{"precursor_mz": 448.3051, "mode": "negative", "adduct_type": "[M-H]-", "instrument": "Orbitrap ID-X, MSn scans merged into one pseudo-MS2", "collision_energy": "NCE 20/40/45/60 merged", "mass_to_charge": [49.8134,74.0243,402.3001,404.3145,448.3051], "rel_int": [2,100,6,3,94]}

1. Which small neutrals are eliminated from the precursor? CH2O2 (formic acid (or H2O + CO)) to 402.3001
2. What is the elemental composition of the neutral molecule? C26H43NO5
3. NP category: Terpenoids > Steroids > Cholane steroids
4. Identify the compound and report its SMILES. OC(=O)CNC(=O)CCC(C)C1CCC2C3CCC4CC(O)CCC4(C)C3CC(O)C12C
5. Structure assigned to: Glycodeoxycholic acid
6. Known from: Streptomyces nigra, Caenorhabditis elegans
